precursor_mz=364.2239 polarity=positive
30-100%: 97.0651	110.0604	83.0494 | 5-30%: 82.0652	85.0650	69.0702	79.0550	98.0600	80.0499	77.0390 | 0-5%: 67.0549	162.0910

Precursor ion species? [M+H]+
Which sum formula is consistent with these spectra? C19H29N3O4
Write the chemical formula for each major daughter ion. 110.0604 C6H8NO+; 98.0600 C5H8NO+; 97.0651 C6H9O+; 85.0650 C5H9O+; 83.0494 C5H7O+; 82.0652 C5H8N+; 79.0550 C6H7+; 69.0702 C5H9+
What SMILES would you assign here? COC1(c2nc(C3CCOCC3)no2)CCN(C(=O)C2CC2(C)C)CC1
Instrument: Bruker timsTOF Pro 2
Collision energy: 60 eV
CCS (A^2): 185.6
